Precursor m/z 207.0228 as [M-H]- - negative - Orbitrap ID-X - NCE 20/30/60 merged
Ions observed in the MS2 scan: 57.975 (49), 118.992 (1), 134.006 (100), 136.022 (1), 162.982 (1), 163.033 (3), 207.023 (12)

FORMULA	C9H8N2O2S
FRAGMENTS	134.006 C7H4NS-
GROUPS	carboxylic acid, benzene ring, thiazole
SMILES	O=C(O)CNc1nc2ccccc2s1
